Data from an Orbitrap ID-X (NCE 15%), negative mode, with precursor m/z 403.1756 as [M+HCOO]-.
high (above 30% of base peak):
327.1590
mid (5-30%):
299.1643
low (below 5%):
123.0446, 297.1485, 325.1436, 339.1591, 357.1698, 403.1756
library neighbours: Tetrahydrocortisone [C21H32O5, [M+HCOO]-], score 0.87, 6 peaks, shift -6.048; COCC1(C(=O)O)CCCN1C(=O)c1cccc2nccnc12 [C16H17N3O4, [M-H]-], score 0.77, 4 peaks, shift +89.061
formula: C21H26O5
name: prednisone
smiles: CC12C=CC(=O)C=C1CCC1C2C(=O)CC2(C)C1CCC2(O)C(=O)CO
